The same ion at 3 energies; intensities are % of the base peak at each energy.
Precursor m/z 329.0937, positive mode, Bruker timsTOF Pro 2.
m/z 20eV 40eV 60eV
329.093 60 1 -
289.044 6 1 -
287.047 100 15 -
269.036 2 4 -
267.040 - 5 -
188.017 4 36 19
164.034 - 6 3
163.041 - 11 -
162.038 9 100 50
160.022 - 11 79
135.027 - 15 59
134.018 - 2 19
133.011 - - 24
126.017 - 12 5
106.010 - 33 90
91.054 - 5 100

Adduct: [M+H]+
Fragments: 287.047 C12H10F3N2OS+; 188.017 C10H6NOS+; 126.017 C3H3F3NO+; 106.010 C3H2F2NO+
Formula: C15H15F3N2OS
Smiles: CC(C)N(CC(F)(F)F)C(=O)c1ccc(-c2cscn2)cc1
Name: N-(propan-2-yl)-4-(1,3-thiazol-4-yl)-N-(2,2,2-trifluoroethyl)benzamide
